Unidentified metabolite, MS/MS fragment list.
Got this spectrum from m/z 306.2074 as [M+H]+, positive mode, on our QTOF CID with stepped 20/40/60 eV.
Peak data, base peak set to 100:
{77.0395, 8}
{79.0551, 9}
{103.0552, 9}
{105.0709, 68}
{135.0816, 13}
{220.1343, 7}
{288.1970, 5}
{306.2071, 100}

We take [M+H]+, so the intact neutral weighs 306.2074 - 1.0073 = 305.2001 Da.
Q: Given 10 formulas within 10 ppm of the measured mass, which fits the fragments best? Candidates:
C11H27N7OS +1.1 ppm, 18%
C18H27NO3 +3.4 ppm, 100%
C16H24FN5 -4.8 ppm, 90%
C12H28N5O2P +6.8 ppm, 18%
Discriminating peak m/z 220.1343: C18H27NO3 explains as C13H18NO2+; C16H24FN5 has no candidate.
Since C18H27NO3 explains more fragment intensity than any rival, it was chosen (+3.4 ppm, RDBE 6).
Working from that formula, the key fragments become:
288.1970 C18H26NO2+, loss of water (H2O)
220.1343 C13H18NO2+, loss of C5H10O
135.0816 C9H11O+, loss of C9H17NO2
105.0709 C8H9+, loss of C10H19NO3
103.0552 C8H7+, loss of C10H21NO3
79.0551 C6H7+, loss of C12H21NO3
77.0395 C6H5+, loss of C12H23NO3; phenyl
Possible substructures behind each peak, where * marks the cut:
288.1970 *C1CCCC1C1COCCN1Cc1cccc(COC)c1
220.1343 *C1COCCN1Cc1cccc(COC)c1
135.0816 *Cc1cccc(COC)c1
105.0709 *Cc1cccc(C*)c1
The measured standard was 2-(4-{[3-(methoxymethyl)phenyl]methyl}morpholin-3-yl)cyclopentan-1-ol (C18H27NO3), SMILES COCc1cccc(CN2CCOCC2C2CCCC2O)c1.
